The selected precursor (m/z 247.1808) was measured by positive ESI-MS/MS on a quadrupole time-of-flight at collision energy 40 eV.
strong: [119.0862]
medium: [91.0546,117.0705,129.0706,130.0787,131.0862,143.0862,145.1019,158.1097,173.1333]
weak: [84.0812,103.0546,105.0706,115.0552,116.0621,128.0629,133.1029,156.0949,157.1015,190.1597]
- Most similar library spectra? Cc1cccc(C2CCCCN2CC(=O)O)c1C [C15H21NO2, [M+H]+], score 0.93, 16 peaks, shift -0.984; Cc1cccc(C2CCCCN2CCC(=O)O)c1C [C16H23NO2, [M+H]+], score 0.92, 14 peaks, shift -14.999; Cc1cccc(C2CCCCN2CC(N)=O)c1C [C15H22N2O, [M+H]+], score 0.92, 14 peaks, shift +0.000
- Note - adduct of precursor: [M+H]+
- So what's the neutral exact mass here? 246.1732
- Provide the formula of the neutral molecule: C15H22N2O
- Which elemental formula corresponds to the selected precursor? C15H23N2O+
- Which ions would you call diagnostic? 91.0546 = benzyl/tropylium
- Proposed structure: Cc1cccc(C2CCCCN2C(=O)CN)c1C
